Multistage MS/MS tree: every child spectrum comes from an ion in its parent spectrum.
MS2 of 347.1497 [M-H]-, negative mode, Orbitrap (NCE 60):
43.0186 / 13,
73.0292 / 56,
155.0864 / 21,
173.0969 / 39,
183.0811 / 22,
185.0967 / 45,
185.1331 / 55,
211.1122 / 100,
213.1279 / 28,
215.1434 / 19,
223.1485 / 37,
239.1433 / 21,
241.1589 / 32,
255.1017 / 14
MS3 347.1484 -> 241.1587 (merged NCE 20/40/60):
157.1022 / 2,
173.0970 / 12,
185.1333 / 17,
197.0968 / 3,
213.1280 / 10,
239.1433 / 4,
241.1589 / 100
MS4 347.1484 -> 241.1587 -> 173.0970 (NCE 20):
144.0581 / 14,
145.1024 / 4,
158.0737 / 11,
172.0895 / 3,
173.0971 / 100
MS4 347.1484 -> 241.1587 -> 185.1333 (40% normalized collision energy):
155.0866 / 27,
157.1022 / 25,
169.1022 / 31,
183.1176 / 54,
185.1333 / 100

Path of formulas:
C19H23O6- -(C2H2O5)-> C17H21O- -(C5H8)-> C12H13O-
C19H23O6- -(C2H2O5)-> C17H21O- -(C3H4O)-> C14H17-
1. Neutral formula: C19H24O6
2. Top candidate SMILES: C=C1CC23CC1CCC2C12OC(=O)C(C)(C(O)CC1O)C2C3C(=O)O
3. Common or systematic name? Gibberellin A54
